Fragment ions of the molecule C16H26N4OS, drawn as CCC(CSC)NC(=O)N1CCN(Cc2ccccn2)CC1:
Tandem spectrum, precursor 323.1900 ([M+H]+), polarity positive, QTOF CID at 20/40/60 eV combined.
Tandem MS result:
70.0657		27 C4H8N+
84.0686		27 C4H8N2+
92.0499		118 C6H6N+
99.0922		115 C5H11N2+
106.0654		23 C7H8N+
118.0655		23 C8H8N+
121.0764		21 C7H9N2+
135.0923		118 C8H11N2+
176.1187		24 C10H14N3+
178.1346		1000 C10H16N3+
204.1135		36 C11H14N3O+
CCS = 174.7
